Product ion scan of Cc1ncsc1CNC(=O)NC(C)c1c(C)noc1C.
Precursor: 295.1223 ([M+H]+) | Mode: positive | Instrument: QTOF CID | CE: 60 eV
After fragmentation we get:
Intense (30-100%): 113.030 155.028 112.022. Moderate (5-30%): 100.022 82.066 85.011 86.006 80.050.
Ion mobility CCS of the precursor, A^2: 162.3
